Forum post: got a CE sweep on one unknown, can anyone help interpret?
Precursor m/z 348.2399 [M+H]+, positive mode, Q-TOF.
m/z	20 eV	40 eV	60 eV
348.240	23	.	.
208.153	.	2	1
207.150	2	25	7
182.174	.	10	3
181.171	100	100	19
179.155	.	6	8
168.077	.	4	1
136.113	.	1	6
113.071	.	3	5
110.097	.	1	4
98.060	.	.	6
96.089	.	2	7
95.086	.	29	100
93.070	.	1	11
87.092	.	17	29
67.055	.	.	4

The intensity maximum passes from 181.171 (C11H21N2+) at low energy to 95.086 (C7H11+) at high energy.
Note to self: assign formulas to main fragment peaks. 207.150 C12H19N2O+; 181.171 C11H21N2+; 95.086 C7H11+; 93.070 C7H9+; 87.092 C4H11N2+. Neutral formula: C18H29N5O2. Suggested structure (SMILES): O=C(NCCCc1nc(C)no1)N1CCN(C2CC3CCC2C3)CC1.
